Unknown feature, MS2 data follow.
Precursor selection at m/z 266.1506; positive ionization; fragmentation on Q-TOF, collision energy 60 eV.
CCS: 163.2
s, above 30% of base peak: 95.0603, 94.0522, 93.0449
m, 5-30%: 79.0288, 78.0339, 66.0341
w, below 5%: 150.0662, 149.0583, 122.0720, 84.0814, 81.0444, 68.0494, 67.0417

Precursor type [M+H]+; M(neutral) = 266.1506 - 1.0073 = 265.1433 Da.
Neutral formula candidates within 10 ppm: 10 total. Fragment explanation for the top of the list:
C13H19N3O3 +2.6 ppm, 100%
C11H24NO4P -3.7 ppm, 68%
C7H20N7O2P +6.5 ppm, 54%
C11H16FN7 -6.8 ppm, 100%
Coverage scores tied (C13H19N3O3, C11H16FN7); formula set to C13H19N3O3 (+2.6 ppm, RDBE 6).
With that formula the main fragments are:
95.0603 C5H7N2+, loss of C8H13NO3
94.0522 C5H6N2+, loss of C8H14NO3
93.0449 C5H5N2+, loss of C8H15NO3
79.0288 C4H3N2+, loss of C9H17NO3
66.0341 C4H4N+, loss of C9H16N2O3
Q: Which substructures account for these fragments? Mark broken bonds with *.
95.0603 *c1ccnc(C)n1
94.0522 *c1ccnc(C)n1
93.0449 *c1ccnc(C)n1
79.0288 *c1ccnc(*)n1
This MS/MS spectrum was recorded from CCC(C)N(CC(=O)OC)C(=O)c1ccnc(C)n1, which has the formula C13H19N3O3.
